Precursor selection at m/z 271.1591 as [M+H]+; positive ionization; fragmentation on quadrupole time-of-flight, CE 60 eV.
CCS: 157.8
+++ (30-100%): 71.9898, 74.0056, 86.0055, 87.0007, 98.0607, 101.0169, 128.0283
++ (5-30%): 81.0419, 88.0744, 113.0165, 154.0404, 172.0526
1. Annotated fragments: 128.0283 C4H6N3S+, 101.0169 C3H5N2S+, 87.0007 C2H3N2S+
2. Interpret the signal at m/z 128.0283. C4H6N3S+
3. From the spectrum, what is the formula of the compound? C12H22N4OS
4. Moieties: tertiary amine; aniline nitrogen; morpholine
5. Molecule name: 3-methyl-N-{[4-(2-methylpropyl)morpholin-2-yl]methyl}-1,2,4-thiadiazol-5-amine
6. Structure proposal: Cc1nsc(NCC2CN(CC(C)C)CCO2)n1
